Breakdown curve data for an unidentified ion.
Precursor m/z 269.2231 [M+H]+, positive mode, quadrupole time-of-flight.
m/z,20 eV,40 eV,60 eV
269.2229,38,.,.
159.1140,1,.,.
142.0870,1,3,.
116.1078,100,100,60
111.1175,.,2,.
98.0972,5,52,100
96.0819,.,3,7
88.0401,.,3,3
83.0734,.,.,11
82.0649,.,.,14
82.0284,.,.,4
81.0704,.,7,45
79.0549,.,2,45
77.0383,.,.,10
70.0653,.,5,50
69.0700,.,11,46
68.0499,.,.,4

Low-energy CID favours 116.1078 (C6H14NO+), whereas high-energy CID favours 98.0972 (C6H12N+).
Formula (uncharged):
C15H28N2O2
Top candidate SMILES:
CC1CCCC(NC(=O)N2CCCC(CO)C2)C1C
